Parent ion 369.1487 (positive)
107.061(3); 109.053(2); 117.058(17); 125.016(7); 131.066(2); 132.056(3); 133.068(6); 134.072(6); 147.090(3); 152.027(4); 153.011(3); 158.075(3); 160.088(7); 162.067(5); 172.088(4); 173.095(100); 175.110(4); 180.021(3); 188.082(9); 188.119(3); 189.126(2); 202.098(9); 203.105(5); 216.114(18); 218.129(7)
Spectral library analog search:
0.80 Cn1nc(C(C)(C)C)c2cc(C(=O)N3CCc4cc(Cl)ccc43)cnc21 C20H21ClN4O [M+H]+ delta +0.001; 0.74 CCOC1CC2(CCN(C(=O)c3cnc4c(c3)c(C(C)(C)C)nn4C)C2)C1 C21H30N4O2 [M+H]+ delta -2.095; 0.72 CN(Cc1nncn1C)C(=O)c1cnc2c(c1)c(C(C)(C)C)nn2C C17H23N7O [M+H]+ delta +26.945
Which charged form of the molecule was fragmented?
[M+H]+
Q: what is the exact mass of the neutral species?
368.1404
Give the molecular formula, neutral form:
C20H21ClN4O
Peak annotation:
218.129 C12H16N3O+, 216.114 C12H14N3O+, 202.098 C11H12N3O+, 125.016 C7H6Cl+, 117.058 C8H7N+
Neutral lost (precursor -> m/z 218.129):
C8H6ClN
Annotated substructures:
amide, benzene ring, pyridine, pyrazole, aryl chloride
Annotated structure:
c12ncc(C(=O)N3Cc4cccc(Cl)c4C3)cc1c(C(C)(C)C)nn2C
Best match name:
2-{3-tert-butyl-1-methyl-1H-pyrazolo[3,4-b]pyridine-5-carbonyl}-4-chloro-2,3-dihydro-1H-isoindole
Instrument:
Bruker timsTOF Pro 2
Energy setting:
60 eV
Collision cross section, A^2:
196.7
